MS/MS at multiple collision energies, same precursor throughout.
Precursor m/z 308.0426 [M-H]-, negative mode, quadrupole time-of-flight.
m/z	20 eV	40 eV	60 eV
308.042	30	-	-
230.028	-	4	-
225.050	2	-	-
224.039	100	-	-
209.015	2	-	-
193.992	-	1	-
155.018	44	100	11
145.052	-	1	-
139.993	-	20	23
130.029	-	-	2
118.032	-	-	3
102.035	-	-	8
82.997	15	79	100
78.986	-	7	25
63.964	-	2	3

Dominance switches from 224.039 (C10H10NO3S-) to 82.997 (C4H3S-) across the collision energy range.
Which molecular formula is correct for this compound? C14H15NO3S2. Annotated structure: CC(NC(=O)c1cccs1)c1ccc(S(C)(=O)=O)cc1.
